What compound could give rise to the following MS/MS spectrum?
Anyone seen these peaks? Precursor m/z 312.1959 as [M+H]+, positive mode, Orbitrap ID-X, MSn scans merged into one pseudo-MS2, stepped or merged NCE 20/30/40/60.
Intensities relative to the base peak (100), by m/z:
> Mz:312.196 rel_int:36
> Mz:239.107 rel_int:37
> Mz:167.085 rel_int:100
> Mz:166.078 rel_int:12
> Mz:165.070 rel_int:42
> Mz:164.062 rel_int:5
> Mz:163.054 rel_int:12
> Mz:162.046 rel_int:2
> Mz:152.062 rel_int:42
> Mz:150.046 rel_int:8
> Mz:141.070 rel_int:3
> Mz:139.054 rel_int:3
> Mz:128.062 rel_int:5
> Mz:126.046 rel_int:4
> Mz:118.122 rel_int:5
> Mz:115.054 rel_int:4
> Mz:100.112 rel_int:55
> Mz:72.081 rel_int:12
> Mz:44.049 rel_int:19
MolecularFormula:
C20H25NO2
What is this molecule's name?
adiphenine
Identify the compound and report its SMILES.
CCN(CC)CCOC(=O)C(c1ccccc1)c1ccccc1
